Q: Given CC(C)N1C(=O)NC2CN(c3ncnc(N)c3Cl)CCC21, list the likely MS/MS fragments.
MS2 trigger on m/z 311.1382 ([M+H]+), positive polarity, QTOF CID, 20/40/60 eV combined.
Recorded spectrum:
Product m/z & Rel. Int. (%) & assignment \\
80.050 & 3 & C5H6N+ \\
82.065 & 4 & C5H8N+ \\
100.991 & 5 &  \\
125.072 & 3 & C6H9N2O+ \\
145.028 & 5 & C4H6ClN4+ \\
147.077 & 3 &  \\
157.028 & 16 & C5H6ClN4+ \\
173.083 & 2 & C9H9N4+ \\
182.044 & 5 &  \\
183.044 & 4 & C7H8ClN4+ \\
197.059 & 2 & C8H10ClN4+ \\
209.059 & 34 & C9H10ClN4+ \\
225.055 & 4 & C9H10ClN4O+ \\
252.065 & 39 & C10H11ClN5O+ \\
269.092 & 25 & C10H14ClN6O+ \\
311.139 & 100 & C13H20ClN6O+ \\
CCS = 164.8
